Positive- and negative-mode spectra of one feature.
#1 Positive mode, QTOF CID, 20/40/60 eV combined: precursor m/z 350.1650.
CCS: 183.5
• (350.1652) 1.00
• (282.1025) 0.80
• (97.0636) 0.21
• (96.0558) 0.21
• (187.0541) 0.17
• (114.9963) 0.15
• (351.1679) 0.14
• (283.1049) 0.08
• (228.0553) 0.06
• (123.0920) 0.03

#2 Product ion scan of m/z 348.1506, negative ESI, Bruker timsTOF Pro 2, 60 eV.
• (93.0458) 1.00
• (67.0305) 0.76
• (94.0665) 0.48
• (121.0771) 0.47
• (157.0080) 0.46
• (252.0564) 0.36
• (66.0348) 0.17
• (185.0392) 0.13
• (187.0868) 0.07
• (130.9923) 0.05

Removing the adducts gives 349.1577 from 350.1650 as [M+H]+, 349.1579 from 348.1506 as [M-H]-.
formula: C16H23N5O2S
fragments: from the [M-H]- precursor, 252.0564 C9H10N5O2S-; 157.0080 C5H5N2O2S-; 121.0771 C7H9N2-; 93.0458 C5H5N2-; 67.0305 C3H3N2-
smiles: Cc1c(NS(=O)(=O)c2ccnn2C2CCC2)cnn1C1CCCC1
name: 1-cyclobutyl-N-(1-cyclopentyl-5-methyl-1H-pyrazol-4-yl)-1H-pyrazole-5-sulfonamide
